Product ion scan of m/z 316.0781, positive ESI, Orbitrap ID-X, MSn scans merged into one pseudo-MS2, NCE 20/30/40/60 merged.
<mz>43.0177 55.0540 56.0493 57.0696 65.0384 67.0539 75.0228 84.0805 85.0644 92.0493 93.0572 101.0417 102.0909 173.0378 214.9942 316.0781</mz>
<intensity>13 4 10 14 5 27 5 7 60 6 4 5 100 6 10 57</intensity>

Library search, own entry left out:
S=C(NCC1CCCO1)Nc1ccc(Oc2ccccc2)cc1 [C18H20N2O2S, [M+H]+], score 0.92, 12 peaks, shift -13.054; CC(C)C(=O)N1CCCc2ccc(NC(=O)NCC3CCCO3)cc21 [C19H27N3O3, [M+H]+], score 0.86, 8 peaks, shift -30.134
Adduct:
[M+H]+
Candidate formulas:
C12H17N3O3S2 (-1.0 ppm), C9H15F2N3O5S (+2.5 ppm), C20H13NOS (-3.1 ppm), C14H12F3NO4 (-3.2 ppm); 31 CHNOPSFCl formulas within 5 ppm
Assigned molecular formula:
C12H17N3O3S2
Which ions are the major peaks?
214.9942 C7H7N2O2S2+, 102.0909 C5H12NO+, 85.0644 C5H9O+, 84.0805 C5H10N+, 67.0539 C5H7+, 57.0696 C4H9+, 56.0493 C3H6N+, 43.0177 C2H3O+
Annotated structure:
c1cc(NC(=S)NCC2CCCO2)ccc1S(N)(=O)=O
